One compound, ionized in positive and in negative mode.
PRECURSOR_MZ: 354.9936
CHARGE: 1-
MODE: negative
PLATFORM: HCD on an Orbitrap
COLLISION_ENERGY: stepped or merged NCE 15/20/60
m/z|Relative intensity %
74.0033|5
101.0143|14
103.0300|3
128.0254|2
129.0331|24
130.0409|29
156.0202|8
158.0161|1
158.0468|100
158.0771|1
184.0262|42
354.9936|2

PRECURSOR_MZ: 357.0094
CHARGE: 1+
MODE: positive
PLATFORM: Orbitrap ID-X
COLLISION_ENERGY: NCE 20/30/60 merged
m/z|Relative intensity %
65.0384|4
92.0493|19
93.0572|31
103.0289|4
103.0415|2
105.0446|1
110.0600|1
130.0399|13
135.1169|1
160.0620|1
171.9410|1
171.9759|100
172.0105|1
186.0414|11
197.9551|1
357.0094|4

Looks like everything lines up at 356.0009 from 354.9936 as [M-H]-, 356.0021 from 357.0094 as [M+H]+ neutral.
Q: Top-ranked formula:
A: C14H9BrN6O
Q: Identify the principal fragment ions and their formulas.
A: from the [M-H]- precursor, 184.0262 C8H2N5O-; 158.0468 C7H4N5-; 103.0300 C6H3N2-; 101.0143 C6HN2-
Q: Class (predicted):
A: Benzene and substituted derivatives / N-phenylureas
Q: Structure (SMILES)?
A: N#Cc1ccc(NC(=O)Nc2ccccc2Br)c2n[nH]nc12
